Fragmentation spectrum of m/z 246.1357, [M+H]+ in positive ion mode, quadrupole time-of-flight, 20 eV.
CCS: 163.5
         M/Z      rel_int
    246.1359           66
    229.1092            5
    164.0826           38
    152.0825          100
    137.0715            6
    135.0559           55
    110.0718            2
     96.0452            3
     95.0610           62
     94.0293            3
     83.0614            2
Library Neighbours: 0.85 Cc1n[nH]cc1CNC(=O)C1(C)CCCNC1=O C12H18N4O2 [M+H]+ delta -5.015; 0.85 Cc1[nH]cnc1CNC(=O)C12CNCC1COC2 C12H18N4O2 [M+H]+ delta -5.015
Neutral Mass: 245.1277
Formula: C12H15N5O
Smiles: [nH]1cc(CNC(=O)c2cnc(C)nc2C)c(C)n1
